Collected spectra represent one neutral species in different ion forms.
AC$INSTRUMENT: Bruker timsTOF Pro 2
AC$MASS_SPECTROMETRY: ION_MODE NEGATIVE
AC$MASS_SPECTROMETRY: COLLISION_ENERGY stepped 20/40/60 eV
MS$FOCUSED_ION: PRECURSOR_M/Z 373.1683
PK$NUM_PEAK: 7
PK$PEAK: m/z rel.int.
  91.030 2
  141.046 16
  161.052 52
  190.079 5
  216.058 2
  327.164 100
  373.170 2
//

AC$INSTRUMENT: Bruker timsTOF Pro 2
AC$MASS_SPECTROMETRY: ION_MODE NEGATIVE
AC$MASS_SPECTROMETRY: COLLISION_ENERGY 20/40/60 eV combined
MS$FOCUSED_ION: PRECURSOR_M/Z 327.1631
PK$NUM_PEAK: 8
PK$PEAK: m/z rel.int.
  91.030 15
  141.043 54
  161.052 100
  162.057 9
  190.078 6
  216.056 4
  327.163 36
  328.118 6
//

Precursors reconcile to 328.1701 from 373.1683 as [M+HCOO]-; 328.1704 from 327.1631 as [M-H]-.
{"formula": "C18H21FN4O", "fragments": "from the [M+HCOO]- precursor, 327.164 C18H20FN4O-; 190.079 C10H9FN3-; 161.052 C9H6FN2-; 141.046 C9H5N2-", "smiles": "C(NC(=O)NCc1ccc(-n2ccnc2)c(F)c1)(C1CC1)C1CC1"}
